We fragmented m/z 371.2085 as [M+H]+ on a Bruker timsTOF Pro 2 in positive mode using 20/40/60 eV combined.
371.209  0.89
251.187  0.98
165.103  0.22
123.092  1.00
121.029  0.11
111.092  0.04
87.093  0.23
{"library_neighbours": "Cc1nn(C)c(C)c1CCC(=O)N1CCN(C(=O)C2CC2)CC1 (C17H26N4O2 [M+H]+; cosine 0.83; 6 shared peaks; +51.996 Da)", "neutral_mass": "370.2005", "formula": "C20H26N4O3", "groups": "amide, phenol, benzene ring, piperazine, pyrazole", "smiles": "Cc1nn(C)c(C)c1CCC(=O)N1CCN(C(=O)c2ccccc2O)CC1"}
